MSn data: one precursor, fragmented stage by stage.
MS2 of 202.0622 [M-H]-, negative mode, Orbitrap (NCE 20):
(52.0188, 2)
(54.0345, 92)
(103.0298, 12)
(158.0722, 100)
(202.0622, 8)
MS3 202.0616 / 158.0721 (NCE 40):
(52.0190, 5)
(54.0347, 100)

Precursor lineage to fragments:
C10H8N3O2-, minus CO2 gives C9H8N3-
1. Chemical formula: C10H9N3O2
2. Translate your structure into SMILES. Cn1nc(-c2ccncc2)cc1C(=O)O
3. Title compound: 1-methyl-3-(pyridin-4-yl)-1H-pyrazole-5-carboxylic acid
